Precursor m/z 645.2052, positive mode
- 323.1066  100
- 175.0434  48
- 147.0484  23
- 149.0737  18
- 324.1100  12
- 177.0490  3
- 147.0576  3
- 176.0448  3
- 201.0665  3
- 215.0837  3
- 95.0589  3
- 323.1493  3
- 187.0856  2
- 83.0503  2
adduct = [2M+H]+
neutral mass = 322.0987
formula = C15H18N2O4S
fragments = 175.0434 C7H11O3S+; 147.0484 C6H11O2S+
smiles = CS(=O)(=O)CC1(CC(=O)N2CC(=O)Nc3ccccc32)CC1
instrument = Bruker timsTOF Pro 2
collision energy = stepped 20/40/60 eV
ccs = 232.6
